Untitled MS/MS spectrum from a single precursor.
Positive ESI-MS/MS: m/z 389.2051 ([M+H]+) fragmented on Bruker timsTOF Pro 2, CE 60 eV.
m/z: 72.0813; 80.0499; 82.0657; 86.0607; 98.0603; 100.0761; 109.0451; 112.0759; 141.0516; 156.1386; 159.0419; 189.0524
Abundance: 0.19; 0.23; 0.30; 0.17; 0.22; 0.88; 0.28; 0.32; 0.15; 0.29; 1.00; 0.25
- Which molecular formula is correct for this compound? C19H27F3N2O3
- Best-matching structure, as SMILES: Cc1cc(C(F)(F)F)ccc1OCC(=O)NCC1CN(CC(C)C)CCO1
